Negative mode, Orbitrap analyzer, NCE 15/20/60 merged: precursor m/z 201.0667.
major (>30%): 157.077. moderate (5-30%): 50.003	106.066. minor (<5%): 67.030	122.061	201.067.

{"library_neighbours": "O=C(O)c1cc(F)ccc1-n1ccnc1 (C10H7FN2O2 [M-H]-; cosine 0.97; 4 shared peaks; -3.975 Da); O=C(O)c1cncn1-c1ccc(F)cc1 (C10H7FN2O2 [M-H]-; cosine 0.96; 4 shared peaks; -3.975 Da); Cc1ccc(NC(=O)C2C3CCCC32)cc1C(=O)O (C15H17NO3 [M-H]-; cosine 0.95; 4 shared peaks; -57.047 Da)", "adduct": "[M-H]-", "neutral_mass": "202.0742", "formula": "C11H10N2O2", "precursor_ion": "C11H9N2O2-", "smiles": "Cc1ccc(-n2ccnc2)c(C(=O)O)c1"}
